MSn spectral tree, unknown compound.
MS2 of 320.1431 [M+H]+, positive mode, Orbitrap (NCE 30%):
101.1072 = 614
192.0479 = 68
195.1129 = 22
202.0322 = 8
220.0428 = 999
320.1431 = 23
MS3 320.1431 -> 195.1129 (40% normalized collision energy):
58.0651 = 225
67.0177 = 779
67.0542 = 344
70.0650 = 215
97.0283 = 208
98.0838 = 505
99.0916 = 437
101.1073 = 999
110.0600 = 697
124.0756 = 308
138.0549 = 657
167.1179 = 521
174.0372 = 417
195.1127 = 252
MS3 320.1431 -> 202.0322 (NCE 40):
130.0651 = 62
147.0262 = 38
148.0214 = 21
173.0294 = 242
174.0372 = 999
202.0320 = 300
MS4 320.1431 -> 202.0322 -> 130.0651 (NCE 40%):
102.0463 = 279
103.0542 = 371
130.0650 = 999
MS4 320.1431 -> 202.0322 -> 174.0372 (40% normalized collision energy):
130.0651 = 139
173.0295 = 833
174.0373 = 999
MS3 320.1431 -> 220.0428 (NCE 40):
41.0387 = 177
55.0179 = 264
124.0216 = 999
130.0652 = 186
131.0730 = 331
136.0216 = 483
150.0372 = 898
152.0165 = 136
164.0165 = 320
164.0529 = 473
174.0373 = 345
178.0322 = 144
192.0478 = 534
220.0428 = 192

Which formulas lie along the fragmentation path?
C16H22N3O2S+ -(C6H7NS)-> C10H15N2O2+
C16H22N3O2S+ -(C5H14N2O)-> C11H8NOS+ -(C2OS)-> C9H8N+
C16H22N3O2S+ -(C5H14N2O)-> C11H8NOS+ -(CO)-> C10H8NS+
C16H22N3O2S+ -(C5H12N2)-> C11H10NO2S+
FORMULA	C16H21N3O2S
NAME	3-[2-(4-methyl-1-piperazinyl)-2-oxoethyl]-2,3-dihydro-1,5-benzothiazepin-4(5H)-one
SMILES	O=C(CC1CSc2ccccc2NC1=O)N1CCN(C)CC1
